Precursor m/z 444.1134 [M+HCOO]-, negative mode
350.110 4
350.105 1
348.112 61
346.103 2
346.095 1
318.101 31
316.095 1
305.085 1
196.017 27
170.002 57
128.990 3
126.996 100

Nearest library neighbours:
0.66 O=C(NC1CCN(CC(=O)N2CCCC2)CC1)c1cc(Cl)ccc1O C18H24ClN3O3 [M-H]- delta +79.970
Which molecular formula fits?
C18H20ClF2N3O3
Major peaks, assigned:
348.112 C17H19ClN3O3-, 170.002 C7H5ClNO2-, 126.996 C6H4ClO-
Functional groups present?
amide; alcohol; benzene ring; imidazole; aryl chloride
Assigned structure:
Cc1nc2c(n1CCO)CCC(NC(=O)c1cc(Cl)ccc1OC(F)F)C2
MS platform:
Bruker timsTOF Pro 2
Energy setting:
60 eV
Collision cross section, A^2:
191.8
